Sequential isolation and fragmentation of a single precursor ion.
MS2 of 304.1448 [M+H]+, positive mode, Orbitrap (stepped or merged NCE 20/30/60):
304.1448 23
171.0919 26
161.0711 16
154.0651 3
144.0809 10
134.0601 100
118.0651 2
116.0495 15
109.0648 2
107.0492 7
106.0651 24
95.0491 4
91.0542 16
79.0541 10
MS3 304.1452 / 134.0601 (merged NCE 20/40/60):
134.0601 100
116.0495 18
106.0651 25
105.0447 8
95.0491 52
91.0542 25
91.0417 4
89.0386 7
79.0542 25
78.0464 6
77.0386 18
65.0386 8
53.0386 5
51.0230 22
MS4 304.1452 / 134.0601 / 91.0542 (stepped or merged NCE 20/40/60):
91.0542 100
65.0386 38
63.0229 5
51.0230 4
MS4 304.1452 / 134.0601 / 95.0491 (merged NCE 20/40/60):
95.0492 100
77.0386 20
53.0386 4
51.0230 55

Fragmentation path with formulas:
C19H18N3O+, minus C11H10N2 gives C8H8NO+, minus CHNO gives C7H7+
C19H18N3O+, minus C11H10N2 gives C8H8NO+, minus C2HN gives C6H7O+
Question: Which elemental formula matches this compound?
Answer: C19H17N3O
Question: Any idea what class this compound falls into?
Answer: Pyridoindoles
Question: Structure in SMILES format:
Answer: c1cccc2c3c([nH]c12)C1N(CC3)C(=O)c2ccccc2N1C
Question: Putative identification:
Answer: Evodiamine
Question: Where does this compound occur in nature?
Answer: Tetradium ruticarpum, Zanthoxylum rhetsum
